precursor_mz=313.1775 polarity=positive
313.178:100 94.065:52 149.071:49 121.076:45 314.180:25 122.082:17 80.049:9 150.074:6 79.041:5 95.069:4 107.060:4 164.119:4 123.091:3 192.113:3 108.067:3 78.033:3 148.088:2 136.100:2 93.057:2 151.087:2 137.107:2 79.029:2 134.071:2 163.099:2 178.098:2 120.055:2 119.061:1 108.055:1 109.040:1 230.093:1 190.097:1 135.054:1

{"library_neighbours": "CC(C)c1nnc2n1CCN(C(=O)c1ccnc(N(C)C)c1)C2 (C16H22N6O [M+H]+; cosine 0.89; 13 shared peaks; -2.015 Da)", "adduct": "[M+H]+", "neutral_mass": "312.1699", "candidate_formulas": "C13H29O6P (+0.2 ppm), C18H23F3O (+0.4 ppm), C16H20N6O (+1.2 ppm), C11H26FN4O3P (-7.8 ppm), C13H24N6OS (-9.6 ppm); 30 CHNOPSFCl formulas within 10 ppm", "formula": "C16H20N6O", "precursor_ion": "C16H21N6O+", "smiles": "CN(C)c1cc(C(=O)N2CCN(c3cnccn3)CC2)ccn1", "name": "N,N-dimethyl-4-[4-(pyrazin-2-yl)piperazine-1-carbonyl]pyridin-2-amine", "instrument": "Bruker timsTOF Pro 2", "collision_energy": "stepped 20/40/60 eV", "ccs": "182.1"}
